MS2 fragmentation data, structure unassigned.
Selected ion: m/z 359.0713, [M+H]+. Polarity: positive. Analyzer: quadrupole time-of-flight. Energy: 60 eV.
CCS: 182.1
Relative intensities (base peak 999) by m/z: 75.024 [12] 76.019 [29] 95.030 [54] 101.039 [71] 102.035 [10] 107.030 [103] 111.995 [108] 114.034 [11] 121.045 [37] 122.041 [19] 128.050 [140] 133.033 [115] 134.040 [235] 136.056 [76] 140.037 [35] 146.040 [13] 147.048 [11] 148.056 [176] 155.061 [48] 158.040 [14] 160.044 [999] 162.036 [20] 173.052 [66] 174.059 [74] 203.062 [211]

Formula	C17H12ClFN4O2
Groups	amide; benzene ring; pyridine; aryl fluoride; aryl chloride
Smiles	Cc1cc(=O)c(C(=O)Nc2ccc(Cl)cn2)nn1-c1ccccc1F
